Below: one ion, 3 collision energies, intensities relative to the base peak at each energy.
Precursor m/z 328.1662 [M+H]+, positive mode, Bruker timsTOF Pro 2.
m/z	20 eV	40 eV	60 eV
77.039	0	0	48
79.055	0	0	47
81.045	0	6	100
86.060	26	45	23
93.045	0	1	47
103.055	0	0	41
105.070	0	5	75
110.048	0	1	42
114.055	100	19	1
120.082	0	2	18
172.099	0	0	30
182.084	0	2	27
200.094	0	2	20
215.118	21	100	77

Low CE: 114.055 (C5H8NO2+) most intense. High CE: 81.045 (C4H5N2+) most intense.
- Which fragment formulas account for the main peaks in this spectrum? 215.118 C13H15N2O+, 200.094 C12H12N2O+, 182.084 C12H10N2+, 172.099 C11H12N2+, 114.055 C5H8NO2+, 110.048 C5H6N2O+, 105.070 C8H9+, 103.055 C8H7+
- Suggest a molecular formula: C18H21N3O3
- Best-matching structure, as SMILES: CC(=O)N(C)CC(=O)Nc1cccnc1Oc1cccc(C)c1C
